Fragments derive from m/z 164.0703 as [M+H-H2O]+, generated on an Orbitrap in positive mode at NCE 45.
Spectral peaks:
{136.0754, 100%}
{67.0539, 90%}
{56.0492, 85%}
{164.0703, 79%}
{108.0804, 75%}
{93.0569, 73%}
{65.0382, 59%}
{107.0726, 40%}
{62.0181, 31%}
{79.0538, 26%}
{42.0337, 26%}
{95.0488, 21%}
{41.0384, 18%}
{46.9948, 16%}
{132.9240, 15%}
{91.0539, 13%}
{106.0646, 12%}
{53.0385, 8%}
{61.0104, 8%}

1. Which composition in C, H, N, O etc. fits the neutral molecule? C9H11NO3
2. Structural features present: carboxylic acid
3. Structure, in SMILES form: CC1CCc2onc(C(=O)O)c2C1
